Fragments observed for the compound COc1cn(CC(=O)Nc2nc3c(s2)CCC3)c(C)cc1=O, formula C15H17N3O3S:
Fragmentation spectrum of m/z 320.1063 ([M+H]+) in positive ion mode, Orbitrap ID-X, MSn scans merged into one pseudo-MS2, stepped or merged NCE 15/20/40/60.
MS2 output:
Big peaks:
152.0705 [C8H10NO2+]; 180.0655 [C9H10NO3+]
Mid-size peaks:
42.0338 [C2H4N+]; 53.0385; 67.0541; 94.0650 [C6H8N+]; 122.0599 [C7H8NO+]
Small peaks:
65.0385
